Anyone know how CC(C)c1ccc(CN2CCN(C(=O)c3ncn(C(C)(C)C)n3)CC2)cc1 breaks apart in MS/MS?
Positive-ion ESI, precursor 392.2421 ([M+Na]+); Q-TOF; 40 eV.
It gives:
m (5 to 30%): 291.156 336.225 | s (over 30%): 336.180 392.243
CCS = 217.6
